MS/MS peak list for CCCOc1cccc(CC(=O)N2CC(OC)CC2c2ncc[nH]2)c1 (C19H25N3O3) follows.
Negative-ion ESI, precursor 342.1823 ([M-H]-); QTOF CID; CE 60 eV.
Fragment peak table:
LARGE (above 30% of base peak): 107.061 [C6H7N2-] 134.073 [C7H8N3-] 92.025 [C4H2N3-] 132.057 [C7H6N3-] 106.042 [C5H4N3-]. MEDIUM (5-30%): 166.098 [C8H12N3O-] 117.046 [C7H5N2-] 132.022 105.046 [C6H5N2-] 106.054 [C6H6N2-] 108.057 [C5H6N3-]. SMALL (below 5%): 94.042 [C4H4N3-].
CCS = 184.3
